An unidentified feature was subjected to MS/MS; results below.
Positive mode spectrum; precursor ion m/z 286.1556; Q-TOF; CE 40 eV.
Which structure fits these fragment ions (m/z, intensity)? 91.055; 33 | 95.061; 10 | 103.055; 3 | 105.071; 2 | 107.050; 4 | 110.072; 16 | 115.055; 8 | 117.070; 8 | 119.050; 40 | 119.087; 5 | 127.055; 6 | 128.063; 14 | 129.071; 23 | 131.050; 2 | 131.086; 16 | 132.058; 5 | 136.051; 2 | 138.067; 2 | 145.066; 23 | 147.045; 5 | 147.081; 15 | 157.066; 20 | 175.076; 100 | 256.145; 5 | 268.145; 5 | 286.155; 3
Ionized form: [M+H]+
Neutral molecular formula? C16H19N3O2
Connectivity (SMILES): Cc1n[nH]c(C)c1NC(=O)c1cccc(C2CCOC2)c1
